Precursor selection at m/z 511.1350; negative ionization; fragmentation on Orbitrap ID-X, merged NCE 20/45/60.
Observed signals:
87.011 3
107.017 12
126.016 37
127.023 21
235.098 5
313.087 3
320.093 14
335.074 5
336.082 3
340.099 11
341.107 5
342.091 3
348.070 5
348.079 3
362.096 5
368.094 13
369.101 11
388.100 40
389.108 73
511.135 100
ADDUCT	[M-H]-
CANDIDATE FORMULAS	C15H28ClF3N6O6S (-1.7 ppm), C21H32Cl2F2N4S2 (+1.8 ppm), C16H24Cl2F6N8 (+3.4 ppm), C24H22F2N6O3S (-3.8 ppm), C15H24F3N10O3PS (-4.0 ppm); 261 CHNOPSFCl formulas within 5 ppm
FORMULA	C24H22F2N6O3S
FRAGMENTS	348.070 C18H8F2N5O-, 335.074 C21H8FN4-, 126.016 C6H2F2N-, 107.017 C3H7O2S-
RDBE	16
SMILES	c1nc2[nH]cc(C(=O)c3c(F)ccc(NS(=O)(=O)N(C)CC)c3F)c2cc1-c1cnc(C2CC2)nc1
